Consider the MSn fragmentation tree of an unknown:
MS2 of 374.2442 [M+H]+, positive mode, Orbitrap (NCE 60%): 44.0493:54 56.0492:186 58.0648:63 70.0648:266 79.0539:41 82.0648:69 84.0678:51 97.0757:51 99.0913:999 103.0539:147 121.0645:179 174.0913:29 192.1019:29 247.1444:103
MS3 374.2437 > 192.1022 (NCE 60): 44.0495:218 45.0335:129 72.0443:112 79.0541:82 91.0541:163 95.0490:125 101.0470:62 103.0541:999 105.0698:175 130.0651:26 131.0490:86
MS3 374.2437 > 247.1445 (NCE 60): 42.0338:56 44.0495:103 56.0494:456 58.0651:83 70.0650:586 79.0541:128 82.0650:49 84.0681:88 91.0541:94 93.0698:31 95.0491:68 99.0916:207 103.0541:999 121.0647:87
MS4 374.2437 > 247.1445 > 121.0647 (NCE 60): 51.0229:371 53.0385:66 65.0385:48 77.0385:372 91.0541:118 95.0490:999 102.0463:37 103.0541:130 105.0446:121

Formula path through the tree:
C21H32N3O3+ -(C10H18N2O)-> C11H14NO2+
C21H32N3O3+ -(C7H13NO)-> C14H19N2O2+ -(C6H10N2O)-> C8H9O+
Q: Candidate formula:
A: C21H31N3O3
Q: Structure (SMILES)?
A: O=C(CN1CCN(C(=O)C(O)Cc2ccccc2)CC1)N1CCCCCC1
